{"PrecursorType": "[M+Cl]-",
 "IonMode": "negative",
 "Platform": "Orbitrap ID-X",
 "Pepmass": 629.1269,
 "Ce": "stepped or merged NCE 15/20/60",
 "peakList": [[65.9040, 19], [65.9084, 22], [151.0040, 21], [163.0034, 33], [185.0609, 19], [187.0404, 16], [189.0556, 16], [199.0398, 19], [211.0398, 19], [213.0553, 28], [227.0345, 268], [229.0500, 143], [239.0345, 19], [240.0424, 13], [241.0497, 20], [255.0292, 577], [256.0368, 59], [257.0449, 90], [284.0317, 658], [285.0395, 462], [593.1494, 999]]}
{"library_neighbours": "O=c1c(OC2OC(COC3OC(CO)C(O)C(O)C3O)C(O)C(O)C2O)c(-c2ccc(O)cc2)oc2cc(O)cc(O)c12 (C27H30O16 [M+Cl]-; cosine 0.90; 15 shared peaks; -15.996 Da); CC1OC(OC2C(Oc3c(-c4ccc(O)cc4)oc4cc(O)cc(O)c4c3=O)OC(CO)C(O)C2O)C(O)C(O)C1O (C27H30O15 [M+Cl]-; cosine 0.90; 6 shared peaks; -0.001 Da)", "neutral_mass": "594.1585", "formula": "C27H30O15", "neutral_losses": "ClH (hydrogen chloride) to 593.1494", "class": "Phenylpropanoids and polyketides > Flavonoids > Flavonoid glycosides", "np_class": "Shikimates and Phenylpropanoids; Flavonoids; Flavonols", "smiles": "CC1OC(OCC2OC(Oc3c(-c4ccc(O)cc4)oc4cc(O)cc(O)c4c3=O)C(O)C(O)C2O)C(O)C(O)C1O", "name": "Nicotiflorin"}
